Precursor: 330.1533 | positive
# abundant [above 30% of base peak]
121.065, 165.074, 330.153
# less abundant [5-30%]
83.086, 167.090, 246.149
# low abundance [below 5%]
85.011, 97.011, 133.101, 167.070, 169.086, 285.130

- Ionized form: [M+H]+
- Molecular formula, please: C19H23NO2S
- Please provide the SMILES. COc1cccc(CNC(=O)C2(c3cccs3)CCCCC2)c1
- Instrument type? Bruker timsTOF Pro 2
- CE: 20 eV
- CCS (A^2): 180.1
